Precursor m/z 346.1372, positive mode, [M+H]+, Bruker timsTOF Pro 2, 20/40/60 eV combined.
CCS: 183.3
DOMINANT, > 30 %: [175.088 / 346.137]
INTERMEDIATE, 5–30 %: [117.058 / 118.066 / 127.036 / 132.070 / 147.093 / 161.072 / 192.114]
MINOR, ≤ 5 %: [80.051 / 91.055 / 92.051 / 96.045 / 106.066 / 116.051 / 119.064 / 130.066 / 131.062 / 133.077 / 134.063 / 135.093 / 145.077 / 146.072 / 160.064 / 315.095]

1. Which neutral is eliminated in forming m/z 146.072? C10H10F2O2
2. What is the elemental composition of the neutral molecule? C18H17F2N3O2
3. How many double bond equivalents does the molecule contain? 11
4. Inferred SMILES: CN1C(=O)CC(NC(=O)Cc2cc(F)ccc2F)C1c1cccnc1
